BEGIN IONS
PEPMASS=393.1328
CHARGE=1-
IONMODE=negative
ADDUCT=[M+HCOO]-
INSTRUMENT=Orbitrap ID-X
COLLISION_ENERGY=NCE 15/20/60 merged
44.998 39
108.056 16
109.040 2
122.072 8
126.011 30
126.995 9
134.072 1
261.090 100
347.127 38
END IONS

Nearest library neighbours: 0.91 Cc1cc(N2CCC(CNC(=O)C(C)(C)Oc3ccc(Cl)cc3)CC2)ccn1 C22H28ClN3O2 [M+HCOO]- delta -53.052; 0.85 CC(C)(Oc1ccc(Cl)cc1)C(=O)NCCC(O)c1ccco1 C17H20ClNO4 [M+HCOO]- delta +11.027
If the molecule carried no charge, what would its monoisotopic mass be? 348.1353
Write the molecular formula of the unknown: C17H21ClN4O2
Give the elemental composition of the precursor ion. C18H22ClN4O4-
Write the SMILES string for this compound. Cc1ccc(NCCNC(=O)C(C)(C)Oc2ccc(Cl)cc2)nn1
